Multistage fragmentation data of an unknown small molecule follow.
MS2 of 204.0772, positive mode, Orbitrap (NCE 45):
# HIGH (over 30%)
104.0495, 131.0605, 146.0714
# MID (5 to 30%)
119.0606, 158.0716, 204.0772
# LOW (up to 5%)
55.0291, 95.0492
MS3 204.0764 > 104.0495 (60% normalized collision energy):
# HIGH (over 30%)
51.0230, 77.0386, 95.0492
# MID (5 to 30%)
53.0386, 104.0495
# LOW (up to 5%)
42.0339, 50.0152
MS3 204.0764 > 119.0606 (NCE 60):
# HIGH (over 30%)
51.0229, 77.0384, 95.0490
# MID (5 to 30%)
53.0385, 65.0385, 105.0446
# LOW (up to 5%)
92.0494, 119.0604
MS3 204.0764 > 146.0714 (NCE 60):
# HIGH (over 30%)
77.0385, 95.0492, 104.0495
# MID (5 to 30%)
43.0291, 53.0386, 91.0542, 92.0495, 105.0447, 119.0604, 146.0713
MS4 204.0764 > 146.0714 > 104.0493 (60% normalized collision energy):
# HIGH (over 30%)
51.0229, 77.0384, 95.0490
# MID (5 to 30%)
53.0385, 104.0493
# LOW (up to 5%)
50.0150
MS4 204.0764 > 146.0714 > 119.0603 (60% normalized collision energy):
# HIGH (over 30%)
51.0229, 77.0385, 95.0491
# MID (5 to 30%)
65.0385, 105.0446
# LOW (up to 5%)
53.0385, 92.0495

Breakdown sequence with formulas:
C10H10N3O2+ -(C2H2O2)-> C8H8N3+ -(CH2N2)-> C7H6N+
C10H10N3O2+ -(C2H2O2)-> C8H8N3+ -(CHN)-> C7H7N2+
adduct	[M+H]+
formula	C10H9N3O2
smiles	O=C(O)Cn1cnc(-c2ccccc2)n1
